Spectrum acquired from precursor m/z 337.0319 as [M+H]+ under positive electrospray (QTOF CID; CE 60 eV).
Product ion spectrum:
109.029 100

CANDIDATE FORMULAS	C22H8O2S (+0.4 ppm), C12H13ClO9 (-0.6 ppm), C14H12N2O4S2 (+2.3 ppm), C10H11F2N4O3PS (-3.4 ppm); 120 CHNOPSFCl formulas within 10 ppm
FORMULA	C14H12N2O4S2
PRECURSOR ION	C14H13N2O4S2+
GROUPS	amide; sulfone; benzene ring; furan; thiazole
SMILES	Cc1ccc(C(=O)Nc2nc3ccc(S(C)(=O)=O)cc3s2)o1
